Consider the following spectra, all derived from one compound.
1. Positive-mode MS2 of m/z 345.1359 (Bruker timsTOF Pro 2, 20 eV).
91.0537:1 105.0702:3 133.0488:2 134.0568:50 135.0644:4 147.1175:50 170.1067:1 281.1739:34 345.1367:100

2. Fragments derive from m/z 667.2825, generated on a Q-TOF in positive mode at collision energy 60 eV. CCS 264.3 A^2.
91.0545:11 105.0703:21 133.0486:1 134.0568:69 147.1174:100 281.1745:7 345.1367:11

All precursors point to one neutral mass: 322.1467 from 345.1359 as [M+Na]+; 322.1466 from 667.2825 as [2M+Na]+.
1. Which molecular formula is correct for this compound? C15H22N4O2S
2. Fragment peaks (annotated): from the [2M+Na]+ precursor, 147.1174 C11H15+, 105.0703 C8H9+, 91.0545 C7H7+
3. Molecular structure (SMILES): CC(C)Cc1ccc(CS(=O)(=O)C(C)c2nnnn2C)cc1
